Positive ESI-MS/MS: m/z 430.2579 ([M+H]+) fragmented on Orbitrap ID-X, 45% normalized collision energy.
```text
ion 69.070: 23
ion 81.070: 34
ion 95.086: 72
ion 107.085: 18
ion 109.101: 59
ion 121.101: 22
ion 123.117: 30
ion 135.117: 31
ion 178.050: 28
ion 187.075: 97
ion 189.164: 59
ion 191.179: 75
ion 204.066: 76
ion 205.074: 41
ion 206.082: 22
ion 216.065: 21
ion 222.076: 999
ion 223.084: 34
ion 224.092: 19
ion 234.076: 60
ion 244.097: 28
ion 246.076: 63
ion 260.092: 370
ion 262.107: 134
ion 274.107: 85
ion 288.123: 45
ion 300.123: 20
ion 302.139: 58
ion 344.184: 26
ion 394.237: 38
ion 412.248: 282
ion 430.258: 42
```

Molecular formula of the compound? C25H35NO5
Precursor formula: C25H36NO5+
What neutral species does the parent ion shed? H2O (water) to 412.248
Give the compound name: Stachybotramide
Output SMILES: CC1CCC2C(C)(C)C(O)CCC2(C)C12Cc1c(O)cc3c(c1O2)CN(CCO)C3=O
Commonly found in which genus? Stachybotrys
